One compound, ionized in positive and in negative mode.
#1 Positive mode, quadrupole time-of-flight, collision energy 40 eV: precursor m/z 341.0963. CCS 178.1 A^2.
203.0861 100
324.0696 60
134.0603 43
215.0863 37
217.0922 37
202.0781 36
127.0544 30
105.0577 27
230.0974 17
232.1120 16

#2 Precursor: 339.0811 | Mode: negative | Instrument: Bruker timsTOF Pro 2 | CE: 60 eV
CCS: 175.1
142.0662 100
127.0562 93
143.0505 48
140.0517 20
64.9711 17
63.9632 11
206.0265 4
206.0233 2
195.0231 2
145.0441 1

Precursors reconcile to 340.0890 from 341.0963 as [M+H]+, 340.0884 from 339.0811 as [M-H]-.
{"formula": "C18H16N2O3S", "fragments": "from the [M-H]- precursor, 206.0265 C10H8NO2S-, 127.0562 C10H7-, 64.9711 HO2S-, 63.9632 O2S-", "smiles": "NC(=O)c1cccc(CNS(=O)(=O)c2cccc3ccccc23)c1"}
